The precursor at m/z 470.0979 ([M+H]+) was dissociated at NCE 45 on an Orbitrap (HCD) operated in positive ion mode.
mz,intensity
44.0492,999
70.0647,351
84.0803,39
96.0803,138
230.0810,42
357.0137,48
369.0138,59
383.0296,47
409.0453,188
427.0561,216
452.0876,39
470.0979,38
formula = C22H19ClF3NO5
smiles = CN1CCC(c2c(O)cc(O)c3c(=O)cc(-c4ccc(C(F)(F)F)cc4Cl)oc23)C1CO
name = Voruciclib
